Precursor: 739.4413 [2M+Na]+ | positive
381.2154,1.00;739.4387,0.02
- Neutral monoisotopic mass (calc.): 358.2256
- Neutral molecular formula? C21H30N2O3
- Annotate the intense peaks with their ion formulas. 381.2154 C21H30N2NaO3+
- MS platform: Bruker timsTOF Pro 2
- Energy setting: 20 eV
- CCS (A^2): 266.0
